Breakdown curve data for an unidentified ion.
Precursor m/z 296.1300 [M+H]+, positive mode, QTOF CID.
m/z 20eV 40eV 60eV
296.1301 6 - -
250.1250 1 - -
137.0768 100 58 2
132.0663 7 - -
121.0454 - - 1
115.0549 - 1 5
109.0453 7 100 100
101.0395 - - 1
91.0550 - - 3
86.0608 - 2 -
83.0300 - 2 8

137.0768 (C9H10F+) rules the low-energy spectrum, and 109.0453 (C7H6F+) rules the high-energy one.
FRAGMENTS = 137.0768 C9H10F+, 109.0453 C7H6F+
FORMULA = C15H18FNO4
SMILES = CC(C)(C(=O)N1CCOC(C(=O)O)C1)c1ccccc1F
NAME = 4-[2-(2-fluorophenyl)-2-methylpropanoyl]morpholine-2-carboxylic acid
